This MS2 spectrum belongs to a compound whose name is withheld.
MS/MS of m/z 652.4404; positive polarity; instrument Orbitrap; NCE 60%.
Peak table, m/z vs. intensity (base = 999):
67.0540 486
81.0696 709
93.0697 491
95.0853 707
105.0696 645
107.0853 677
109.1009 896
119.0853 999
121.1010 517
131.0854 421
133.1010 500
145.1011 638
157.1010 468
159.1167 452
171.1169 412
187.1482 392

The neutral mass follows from [M+NH4]+ as 652.4404 - 18.0338 = 634.4066 Da.
formula_candidates=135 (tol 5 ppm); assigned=C36H58O9; error=-2.4 ppm; rdbe=8
Interpretation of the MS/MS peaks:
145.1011 C11H13+, loss of C25H49NO9
133.1010 C10H13+, loss of C26H49NO9
121.1010 C9H13+, loss of C27H49NO9
119.0853 C9H11+, loss of C27H51NO9
109.1009 C8H13+, loss of C28H49NO9
107.0853 C8H11+, loss of C28H51NO9
105.0696 C8H9+, loss of C28H53NO9
95.0853 C7H11+, loss of C29H51NO9
81.0696 C6H9+, loss of C30H53NO9
Give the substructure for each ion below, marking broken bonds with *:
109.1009 *C(C)CC=CC(*)(C)C
107.0853 *C(C)CC=CC(*)(C)C
81.0696 *CC=CC(*)(C)C
Answer: Momordicoside L; C36H58O9; CC(CC=CC(C)(C)O)C1CCC2(C)C3C(OC4OC(CO)C(O)C(O)C4O)C=C4C(CCC(O)C4(C)C)C3(C=O)CCC12C
